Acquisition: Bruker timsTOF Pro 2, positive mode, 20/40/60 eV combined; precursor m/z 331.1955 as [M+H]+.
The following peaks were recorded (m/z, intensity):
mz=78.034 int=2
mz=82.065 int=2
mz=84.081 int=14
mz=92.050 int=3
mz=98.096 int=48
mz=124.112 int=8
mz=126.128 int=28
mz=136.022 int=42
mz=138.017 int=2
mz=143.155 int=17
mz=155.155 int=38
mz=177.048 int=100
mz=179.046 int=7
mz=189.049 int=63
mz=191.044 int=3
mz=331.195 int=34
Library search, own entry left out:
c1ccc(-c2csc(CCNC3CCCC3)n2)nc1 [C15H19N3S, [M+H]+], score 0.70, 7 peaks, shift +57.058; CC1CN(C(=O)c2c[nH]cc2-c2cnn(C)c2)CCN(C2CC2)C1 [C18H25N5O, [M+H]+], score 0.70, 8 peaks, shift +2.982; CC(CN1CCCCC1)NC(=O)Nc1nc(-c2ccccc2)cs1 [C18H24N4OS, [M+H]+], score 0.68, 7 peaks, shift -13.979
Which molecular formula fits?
C18H26N4S
Precursor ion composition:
C18H27N4S+
Give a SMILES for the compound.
CC(C)N1CCC(NCCc2nc(-c3ccccn3)cs2)CC1
State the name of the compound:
1-(propan-2-yl)-N-{2-[4-(pyridin-2-yl)-1,3-thiazol-2-yl]ethyl}piperidin-4-amine
